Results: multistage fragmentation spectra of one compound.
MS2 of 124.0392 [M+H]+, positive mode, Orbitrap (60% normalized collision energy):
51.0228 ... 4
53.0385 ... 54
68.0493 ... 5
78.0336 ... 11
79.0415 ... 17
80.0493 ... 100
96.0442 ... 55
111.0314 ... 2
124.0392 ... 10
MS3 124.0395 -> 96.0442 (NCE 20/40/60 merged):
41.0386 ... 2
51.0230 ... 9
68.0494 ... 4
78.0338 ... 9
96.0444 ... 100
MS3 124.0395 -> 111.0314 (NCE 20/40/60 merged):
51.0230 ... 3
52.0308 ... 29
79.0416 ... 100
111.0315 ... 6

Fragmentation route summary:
C6H6NO2+ -(CO)-> C5H6NO+
C6H6NO2+ -(CH)-> C5H5NO2+
formula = C6H5NO2
class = Pyridines and derivatives / Pyridinecarboxylic acids and derivatives
np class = Alkaloids; Nicotinic acid alkaloids
smiles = O=C(O)c1ccncc1
name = Isonicotinic acid
